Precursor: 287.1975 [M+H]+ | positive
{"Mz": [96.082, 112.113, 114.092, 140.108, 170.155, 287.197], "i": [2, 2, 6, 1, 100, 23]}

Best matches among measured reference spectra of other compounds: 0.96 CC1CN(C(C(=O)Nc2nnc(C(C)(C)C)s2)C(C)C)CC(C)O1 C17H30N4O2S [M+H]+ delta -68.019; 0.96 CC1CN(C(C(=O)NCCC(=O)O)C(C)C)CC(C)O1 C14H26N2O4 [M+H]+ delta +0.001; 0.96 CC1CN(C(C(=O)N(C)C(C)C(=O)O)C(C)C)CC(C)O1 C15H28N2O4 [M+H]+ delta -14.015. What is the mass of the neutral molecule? 286.1893. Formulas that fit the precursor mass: C15H22N6 (-1.3 ppm), C17H25F3 (-2.1 ppm), C14H26N2O4 (+3.4 ppm), C14H26F4O (-6.1 ppm), C15H27FN2S (+8.1 ppm); 8 CHNOPSFCl formulas within 10 ppm. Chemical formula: C14H26N2O4. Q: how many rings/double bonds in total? 3. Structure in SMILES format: CC1CN(C(C(=O)NC(C)C(=O)O)C(C)C)CC(C)O1. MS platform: Bruker timsTOF Pro 2. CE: stepped 20/40/60 eV. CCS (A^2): 169.3.
